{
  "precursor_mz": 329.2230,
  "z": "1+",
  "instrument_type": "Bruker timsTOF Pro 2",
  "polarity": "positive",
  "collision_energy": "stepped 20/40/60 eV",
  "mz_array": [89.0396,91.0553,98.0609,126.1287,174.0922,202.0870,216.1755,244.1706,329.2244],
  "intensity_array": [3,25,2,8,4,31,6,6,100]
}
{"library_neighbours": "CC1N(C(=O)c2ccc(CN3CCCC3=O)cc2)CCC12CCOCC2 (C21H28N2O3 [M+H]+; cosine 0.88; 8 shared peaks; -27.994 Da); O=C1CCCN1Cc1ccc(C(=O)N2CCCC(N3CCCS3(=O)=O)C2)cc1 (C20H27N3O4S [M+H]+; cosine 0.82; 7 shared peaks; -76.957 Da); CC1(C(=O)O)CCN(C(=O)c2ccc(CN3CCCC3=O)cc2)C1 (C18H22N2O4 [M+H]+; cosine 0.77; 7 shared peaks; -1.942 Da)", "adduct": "[M+H]+", "formula": "C20H28N2O2", "fragments": "244.1706 C16H22NO+, 216.1755 C15H22N+, 202.0870 C12H12NO2+, 174.0922 C11H12NO+, 126.1287 C8H16N+, 91.0553 C7H7+", "groups": "amide; lactam; benzene ring; piperidine", "smiles": "CCC1CCC(C)N(C(=O)c2ccc(CN3CCCC3=O)cc2)C1"}
